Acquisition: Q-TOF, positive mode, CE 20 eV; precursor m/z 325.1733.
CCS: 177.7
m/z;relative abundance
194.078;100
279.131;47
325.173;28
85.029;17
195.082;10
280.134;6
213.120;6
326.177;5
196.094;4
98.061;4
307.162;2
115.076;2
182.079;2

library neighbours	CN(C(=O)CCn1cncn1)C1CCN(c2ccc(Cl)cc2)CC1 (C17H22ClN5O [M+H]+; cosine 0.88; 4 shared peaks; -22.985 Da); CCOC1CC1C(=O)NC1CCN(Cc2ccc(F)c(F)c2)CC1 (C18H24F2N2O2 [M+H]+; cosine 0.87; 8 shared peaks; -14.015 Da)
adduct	[M+H]+
candidate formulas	C15H27F2O3P (-1.7 ppm), C17H22F2N2O2 (+3.4 ppm), C12H22F6N2O (+7.4 ppm), C12H20F4N6 (-7.8 ppm), C12H25FN4O3S (+8.9 ppm); 32 CHNOPSFCl formulas within 10 ppm
formula	C17H22F2N2O2
neutral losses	C2H6O (ethanol) to 279.131
smiles	c1(F)cc(N2CCC(CNC(=O)C3CC3OCC)C2)ccc1F
